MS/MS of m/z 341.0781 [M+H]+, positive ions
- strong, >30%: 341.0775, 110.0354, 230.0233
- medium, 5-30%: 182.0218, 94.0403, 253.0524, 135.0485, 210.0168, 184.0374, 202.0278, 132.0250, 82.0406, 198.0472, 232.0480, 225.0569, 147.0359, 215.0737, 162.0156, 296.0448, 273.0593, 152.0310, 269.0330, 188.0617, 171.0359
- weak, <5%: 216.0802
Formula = C13H8F4N6O
Smiles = O=C(Nc1cn[nH]c1)c1nnn(-c2cccc(F)c2)c1C(F)(F)F
Instrument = Bruker timsTOF Pro 2
Collision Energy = 20/40/60 eV combined
Ccs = 183.4
